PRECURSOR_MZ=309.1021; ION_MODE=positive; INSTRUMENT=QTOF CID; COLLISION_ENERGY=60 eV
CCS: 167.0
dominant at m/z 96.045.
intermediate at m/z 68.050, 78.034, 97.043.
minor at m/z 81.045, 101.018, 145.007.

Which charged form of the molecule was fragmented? [M+H]+
What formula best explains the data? C13H16N4O3S
Single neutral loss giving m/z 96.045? C8H11N3O2S
What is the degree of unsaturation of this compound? 8
Top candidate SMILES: O=S(=O)(c1ccnn1C)N1CCC(Oc2cccnc2)C1
